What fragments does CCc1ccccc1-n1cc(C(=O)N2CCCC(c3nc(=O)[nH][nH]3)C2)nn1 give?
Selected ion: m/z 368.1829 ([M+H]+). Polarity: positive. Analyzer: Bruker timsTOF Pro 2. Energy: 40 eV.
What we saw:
[189.1029 14];[187.0878 15];[186.1284 17];[174.0927 100];[172.0770 66];[167.0935 27] <C7H11N4O+>;[159.0927 21];[159.0690 67] <C8H7N4+>;[150.0668 16] <C7H8N3O+>;[146.0608 19];[144.0803 18];[132.0817 38]
